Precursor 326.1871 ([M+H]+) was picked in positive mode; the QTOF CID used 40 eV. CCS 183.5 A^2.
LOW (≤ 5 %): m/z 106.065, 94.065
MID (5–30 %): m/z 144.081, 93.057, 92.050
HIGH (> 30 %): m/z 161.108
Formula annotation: C19H23N3O2
Any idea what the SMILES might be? c1ccc(CN2CCCC2C(=O)Nc2cc(C)ccc2OC)nc1
